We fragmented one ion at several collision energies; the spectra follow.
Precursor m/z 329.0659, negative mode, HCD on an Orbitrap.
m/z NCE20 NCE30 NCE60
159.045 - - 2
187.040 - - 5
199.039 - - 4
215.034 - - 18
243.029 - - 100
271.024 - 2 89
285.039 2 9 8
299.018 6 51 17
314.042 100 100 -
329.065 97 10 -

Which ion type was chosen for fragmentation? [M-H]-. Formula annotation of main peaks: 314.042 C16H10O7-, 299.018 C15H7O7-, 271.024 C14H7O6-. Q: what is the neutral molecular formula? C17H14O7. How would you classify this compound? Anthraquinones. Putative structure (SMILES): COc1c(O)cc2c(c1O)C(=O)c1c(cc(C)c(O)c1OC)C2=O. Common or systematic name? Aurantio-obtusin.
